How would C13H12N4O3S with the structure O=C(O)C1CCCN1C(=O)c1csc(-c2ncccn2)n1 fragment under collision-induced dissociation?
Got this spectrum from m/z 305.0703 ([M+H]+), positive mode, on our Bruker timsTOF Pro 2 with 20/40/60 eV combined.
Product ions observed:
large [30-100%]: [259.065 190.008]
medium [5-30%]: [208.019 162.013 123.002 79.030]
small [0-5%]: [305.071 135.002]
Collision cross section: 164.5
